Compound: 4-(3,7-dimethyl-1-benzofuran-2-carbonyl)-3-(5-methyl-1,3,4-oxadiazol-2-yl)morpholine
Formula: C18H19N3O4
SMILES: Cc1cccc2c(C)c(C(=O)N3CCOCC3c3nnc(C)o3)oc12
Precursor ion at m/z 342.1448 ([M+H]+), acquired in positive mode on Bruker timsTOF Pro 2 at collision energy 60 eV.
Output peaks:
<mz>91.0546 102.0463 115.0548 117.0704 127.0546 128.0621 145.0652 173.0604</mz>
<intensity>42 2 77 69 4 8 8 100</intensity>
